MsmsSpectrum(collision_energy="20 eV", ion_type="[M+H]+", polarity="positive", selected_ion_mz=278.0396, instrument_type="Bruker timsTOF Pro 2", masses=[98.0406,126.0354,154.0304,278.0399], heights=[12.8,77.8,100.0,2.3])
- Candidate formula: C12H8FN3O2S
- Proposed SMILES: O=c1ccc(F)cn1Cc1nc(-c2ccsc2)no1
- What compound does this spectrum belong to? 5-fluoro-1-{[3-(thiophen-3-yl)-1,2,4-oxadiazol-5-yl]methyl}-1,2-dihydropyridin-2-one
